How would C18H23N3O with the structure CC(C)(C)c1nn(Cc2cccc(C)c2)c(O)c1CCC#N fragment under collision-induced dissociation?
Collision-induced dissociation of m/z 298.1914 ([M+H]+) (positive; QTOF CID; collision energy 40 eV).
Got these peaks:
[mass 105.071 i 100 id C8H9+, mass 79.055 i 7 id C6H7+, mass 77.039 i 7 id C6H5+, mass 103.055 i 5 id C8H7+]
CCS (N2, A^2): 174.3
